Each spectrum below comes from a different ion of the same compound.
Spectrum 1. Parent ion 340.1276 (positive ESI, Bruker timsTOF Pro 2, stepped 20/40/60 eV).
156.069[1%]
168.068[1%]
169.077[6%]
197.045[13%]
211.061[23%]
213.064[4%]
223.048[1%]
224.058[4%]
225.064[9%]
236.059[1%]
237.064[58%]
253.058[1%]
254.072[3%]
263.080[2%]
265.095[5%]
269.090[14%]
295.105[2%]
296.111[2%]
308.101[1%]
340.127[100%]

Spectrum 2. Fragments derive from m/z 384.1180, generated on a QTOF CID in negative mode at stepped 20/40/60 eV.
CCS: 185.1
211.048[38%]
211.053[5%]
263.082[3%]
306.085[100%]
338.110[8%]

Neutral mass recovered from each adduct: 339.1203 from 340.1276 as [M+H]+; 339.1198 from 384.1180 as [M+HCOO]-.
formula	C16H16F3N3O2
fragments	from the [M+H]+ precursor, 269.090 C13H12F3N2O+; 237.064 C12H8F3N2+; 225.064 C11H8F3N2+; 197.045 C10H6F3N+; 169.077 C11H9N2+
smiles	COC1CC(C(N)=O)N(c2ccnc3cc(C(F)(F)F)ccc23)C1
